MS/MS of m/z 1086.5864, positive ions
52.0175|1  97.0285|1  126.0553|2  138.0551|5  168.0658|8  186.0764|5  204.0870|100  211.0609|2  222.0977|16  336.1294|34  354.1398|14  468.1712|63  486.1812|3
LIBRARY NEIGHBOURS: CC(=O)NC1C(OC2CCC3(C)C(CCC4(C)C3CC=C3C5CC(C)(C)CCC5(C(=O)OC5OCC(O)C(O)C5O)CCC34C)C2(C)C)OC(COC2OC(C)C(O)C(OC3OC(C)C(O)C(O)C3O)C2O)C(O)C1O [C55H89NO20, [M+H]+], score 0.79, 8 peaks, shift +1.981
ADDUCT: [M+H]+
FORMULA: C54H87NO21
FRAGMENTS: 468.1712 C18H30NO13+; 204.0870 C8H14NO5+
SMILES: C12(C)CCC3(C(=O)OC4OC(CO)C(O)C(O)C4O)CCC(C)(C)CC3C1=CCC1C3(C)CCC(OC4OC(COC5OCC(O)C(O)C5OC5OCC(O)C(O)C5O)C(O)C(O)C4NC(C)=O)C(C)(C)C3CCC12C
INSTRUMENT: Orbitrap ID-X
COLLISION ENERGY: NCE 15
